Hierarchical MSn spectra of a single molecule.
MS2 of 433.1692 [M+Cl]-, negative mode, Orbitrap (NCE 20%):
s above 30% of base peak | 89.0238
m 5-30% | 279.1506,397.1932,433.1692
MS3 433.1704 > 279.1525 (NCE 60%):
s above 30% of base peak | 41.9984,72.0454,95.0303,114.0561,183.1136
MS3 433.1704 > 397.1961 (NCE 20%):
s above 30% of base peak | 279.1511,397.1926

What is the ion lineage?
C23H27ClFN2O3- -(ClH)-> C23H26FN2O3-
{"formula": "C23H27FN2O3", "smiles": "CC(O)(CNC(=O)C1CCCN(C(=O)Cc2ccccc2)C1)c1ccc(F)cc1"}
